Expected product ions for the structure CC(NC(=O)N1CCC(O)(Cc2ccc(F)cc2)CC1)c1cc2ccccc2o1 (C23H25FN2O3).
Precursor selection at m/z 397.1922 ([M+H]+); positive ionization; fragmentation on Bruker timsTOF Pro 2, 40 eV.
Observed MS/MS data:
109.046  9; 115.055  7; 117.071  14; 145.065  100; 147.062  7; 150.072  3; 163.092  4; 175.092  10; 192.119  19; 218.098  7; 235.125  4; 236.111  6
